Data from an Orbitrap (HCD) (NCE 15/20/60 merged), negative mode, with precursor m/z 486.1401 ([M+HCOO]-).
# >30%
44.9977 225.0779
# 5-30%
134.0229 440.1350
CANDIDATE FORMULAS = C19H28ClN5OS2 (-1.1 ppm), C22H18F3N5O2 (+1.4 ppm), C18H23F4NO7 (+1.9 ppm); 113 CHNOPSFCl formulas within 5 ppm
FORMULA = C22H18F3N5O2
PRECURSOR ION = C23H19F3N5O4-
FRAGMENTS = 440.1350 C22H17F3N5O2-; 225.0779 C12H9N4O-
SMILES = O=C(NCCn1ncc2c(=O)n(Cc3ccccc3)cnc21)c1ccccc1C(F)(F)F
